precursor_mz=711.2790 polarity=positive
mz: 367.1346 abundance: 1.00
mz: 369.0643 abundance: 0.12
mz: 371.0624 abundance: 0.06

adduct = [2M+Na]+
neutral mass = 344.1449
formula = C18H18F2N4O
instrument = Bruker timsTOF Pro 2
collision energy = 40 eV
ccs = 254.0
